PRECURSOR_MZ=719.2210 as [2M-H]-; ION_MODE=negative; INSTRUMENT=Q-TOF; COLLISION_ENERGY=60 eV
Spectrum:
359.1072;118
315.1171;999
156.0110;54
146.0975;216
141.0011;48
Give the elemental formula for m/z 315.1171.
C17H19N2O2S-
Provide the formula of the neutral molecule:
C18H20N2O4S
Which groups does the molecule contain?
carboxylic acid, tertiary amine, sulfonamide, benzene ring
Structural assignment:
O=C(O)c1ccc(S(=O)(=O)NCCN2CCc3ccccc3C2)cc1
